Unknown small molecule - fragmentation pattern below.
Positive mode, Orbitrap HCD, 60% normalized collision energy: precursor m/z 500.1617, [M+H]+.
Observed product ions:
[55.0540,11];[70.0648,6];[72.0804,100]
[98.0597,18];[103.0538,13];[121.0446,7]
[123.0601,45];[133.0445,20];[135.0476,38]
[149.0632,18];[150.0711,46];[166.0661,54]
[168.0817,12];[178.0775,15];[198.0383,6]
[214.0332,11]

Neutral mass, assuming [M+H]+: 500.1617 - 1.0073 = 499.1544 Da.
184 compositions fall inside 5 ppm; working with C23H25F4N3O3S (-1.7 ppm; RDBE 11).
The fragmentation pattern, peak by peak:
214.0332 C9H9FNO2S+, loss of C14H17F3N2O
150.0711 C9H9FN+, loss of C14H17F3N2O3S
133.0445 C9H6F+, loss of C14H20F3N3O3S
123.0601 C8H8F+, loss of C15H18F3N3O3S
121.0446 C8H6F+, loss of C15H20F3N3O3S
103.0538 C8H7+, loss of C15H19F4N3O3S
98.0597 C5H8NO+, loss of C18H18F4N2O2S
72.0804 C4H10N+, loss of C19H16F4N2O3S
55.0540 C4H7+, loss of C19H19F4N3O3S
Candidate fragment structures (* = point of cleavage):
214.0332 *S(=O)(=O)c1cc(F)c2c(c1)CCNC2
150.0711 *c1cc(F)c2c(c1)CCNC2
98.0597 *C(=O)N1CCCC1
72.0804 *N1CCCC1
Our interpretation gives PFI-2 (C23H25F4N3O3S): O=C(C(Cc1cccc(C(F)(F)F)c1)NS(=O)(=O)c1cc(F)c2c(c1)CCNC2)N1CCCC1
Compound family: Carboxylic acids and derivatives / Amino acids, peptides, and analogues
